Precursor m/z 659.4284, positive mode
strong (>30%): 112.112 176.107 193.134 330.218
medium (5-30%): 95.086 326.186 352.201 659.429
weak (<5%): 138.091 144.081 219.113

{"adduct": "[2M+H]+", "formula": "C19H27N3O2", "groups": "amide; urea; benzene ring", "smiles": "CC(C)C(=O)Nc1cccc(CNC(=O)NCC2CC=CCC2)c1", "instrument": "Bruker timsTOF Pro 2", "collision_energy": "stepped 20/40/60 eV", "ccs": "255.6"}
